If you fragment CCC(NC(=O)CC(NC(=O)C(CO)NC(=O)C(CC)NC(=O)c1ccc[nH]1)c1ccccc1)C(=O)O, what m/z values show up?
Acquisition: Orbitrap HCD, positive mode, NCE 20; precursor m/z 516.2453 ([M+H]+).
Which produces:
x:498.235 rel:0.04
x:413.183 rel:0.05
x:395.172 rel:0.07
x:338.171 rel:1.00
x:320.161 rel:0.06
x:265.130 rel:0.07
x:251.139 rel:0.28
x:247.119 rel:0.06
x:235.108 rel:0.64
x:234.113 rel:0.07
x:193.097 rel:0.05
x:192.102 rel:0.06
x:179.082 rel:0.25
x:151.087 rel:0.09
x:106.065 rel:0.06
x:105.070 rel:0.05
